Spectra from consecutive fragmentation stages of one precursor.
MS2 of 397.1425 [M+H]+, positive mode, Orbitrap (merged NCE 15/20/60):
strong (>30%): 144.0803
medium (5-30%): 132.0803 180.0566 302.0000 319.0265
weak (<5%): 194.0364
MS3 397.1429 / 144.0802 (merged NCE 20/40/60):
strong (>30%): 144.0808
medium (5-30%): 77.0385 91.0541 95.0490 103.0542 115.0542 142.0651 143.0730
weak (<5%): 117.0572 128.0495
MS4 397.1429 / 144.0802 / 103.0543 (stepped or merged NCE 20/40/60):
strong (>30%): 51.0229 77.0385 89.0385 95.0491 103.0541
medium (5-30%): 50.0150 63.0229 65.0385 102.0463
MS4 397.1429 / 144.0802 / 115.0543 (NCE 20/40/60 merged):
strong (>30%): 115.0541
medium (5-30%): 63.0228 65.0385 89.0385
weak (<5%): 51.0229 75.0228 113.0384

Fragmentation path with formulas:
C21H22ClN4O2+, minus C11H12ClN3O2 gives C10H10N+, minus C2H3N gives C8H7+
C21H22ClN4O2+, minus C11H12ClN3O2 gives C10H10N+, minus CH3N gives C9H7+
What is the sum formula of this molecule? C21H21ClN4O2. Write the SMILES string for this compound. Cc1cc2cc(CNC(=O)NC3CC(=O)N(c4ccc(Cl)cc4)C3)ccc2[nH]1.
